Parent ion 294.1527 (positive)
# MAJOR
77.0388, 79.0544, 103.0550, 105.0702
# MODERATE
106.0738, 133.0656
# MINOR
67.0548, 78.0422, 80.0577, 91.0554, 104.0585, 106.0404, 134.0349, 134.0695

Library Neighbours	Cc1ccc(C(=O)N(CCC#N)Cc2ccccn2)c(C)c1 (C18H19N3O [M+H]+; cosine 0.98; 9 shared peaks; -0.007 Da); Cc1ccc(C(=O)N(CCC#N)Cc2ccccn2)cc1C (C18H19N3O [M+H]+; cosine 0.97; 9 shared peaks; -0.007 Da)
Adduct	[M+H]+
Candidate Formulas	C9H23N7S2 (-0.7 ppm), C16H23NO2S (+1.6 ppm), C13H24FNO3S (-2.3 ppm), C13H21F2NO4 (+5.3 ppm); 16 CHNOPSFCl formulas within 10 ppm
Formula	C16H23NO2S
Smiles	CSC1(CNC(=O)c2ccc(C)cc2C)CCOCC1
Instrument	Bruker timsTOF Pro 2
Collision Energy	60 eV
Ccs	170.9
